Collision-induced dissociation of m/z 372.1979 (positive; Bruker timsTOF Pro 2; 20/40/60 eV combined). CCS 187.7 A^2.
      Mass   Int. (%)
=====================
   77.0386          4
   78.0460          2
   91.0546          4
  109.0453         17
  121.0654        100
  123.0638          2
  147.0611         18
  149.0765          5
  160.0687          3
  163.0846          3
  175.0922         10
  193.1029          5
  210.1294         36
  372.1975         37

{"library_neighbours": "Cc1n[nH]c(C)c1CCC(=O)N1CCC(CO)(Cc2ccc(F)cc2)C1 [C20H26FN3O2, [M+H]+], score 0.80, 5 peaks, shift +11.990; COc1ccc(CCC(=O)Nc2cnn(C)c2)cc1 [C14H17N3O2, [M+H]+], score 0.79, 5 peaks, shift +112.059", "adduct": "[M+H]+", "formula": "C22H26FNO3", "fragments": "210.1294 C12H17FNO+, 193.1029 C12H14FO+, 175.0922 C12H12F+, 149.0765 C10H10F+, 147.0611 C10H8F+, 109.0453 C7H6F+, 91.0546 C7H7+, 77.0386 C6H5+", "groups": "amide, methoxy, benzene ring, aryl fluoride", "smiles": "COc1ccc(CCC(=O)NCC2(c3cccc(F)c3)CCOCC2)cc1", "name": "N-{[4-(3-fluorophenyl)oxan-4-yl]methyl}-3-(4-methoxyphenyl)propanamide"}
